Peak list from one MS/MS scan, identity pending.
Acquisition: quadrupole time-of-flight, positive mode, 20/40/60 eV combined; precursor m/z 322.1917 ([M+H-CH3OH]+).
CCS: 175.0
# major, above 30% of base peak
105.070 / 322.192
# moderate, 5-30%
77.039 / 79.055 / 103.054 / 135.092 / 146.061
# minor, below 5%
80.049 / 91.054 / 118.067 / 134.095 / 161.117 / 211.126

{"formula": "C21H27N3O2", "smiles": "CCN1C(=O)CC(CNCc2cccc(COC)c2)C1c1cccnc1", "name": "(4S,5R)-1-ethyl-4-[({[3-(methoxymethyl)phenyl]methyl}amino)methyl]-5-(pyridin-3-yl)pyrrolidin-2-one"}
